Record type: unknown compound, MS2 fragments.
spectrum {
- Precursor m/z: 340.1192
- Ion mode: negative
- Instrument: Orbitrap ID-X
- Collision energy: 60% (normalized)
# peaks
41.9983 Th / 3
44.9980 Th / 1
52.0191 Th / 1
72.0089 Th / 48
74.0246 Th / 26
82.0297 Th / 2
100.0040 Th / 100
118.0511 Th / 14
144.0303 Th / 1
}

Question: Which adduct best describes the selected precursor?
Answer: [M-H]-
Question: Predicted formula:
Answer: C19H19NO5
Question: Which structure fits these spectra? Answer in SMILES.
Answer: N(C(=O)OCC1c2ccccc2-c2ccccc21)C(C(=O)O)C(C)O
Question: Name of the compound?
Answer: Fmoc-D-allo-Thr-OH
